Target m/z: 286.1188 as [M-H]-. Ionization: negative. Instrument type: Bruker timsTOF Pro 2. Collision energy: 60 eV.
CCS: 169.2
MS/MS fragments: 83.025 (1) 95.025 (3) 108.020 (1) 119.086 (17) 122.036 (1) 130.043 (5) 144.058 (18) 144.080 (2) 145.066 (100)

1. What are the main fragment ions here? 145.066 C10H9O-; 119.086 C9H11-; 95.025 C4H3N2O-
2. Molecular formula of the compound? C15H17N3O3
3. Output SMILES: c1c(C)cc(C)cc1CC(=O)Nc1cnn(CC(=O)O)c1
4. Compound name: 2-{4-[2-(3,5-dimethylphenyl)acetamido]-1H-pyrazol-1-yl}acetic acid
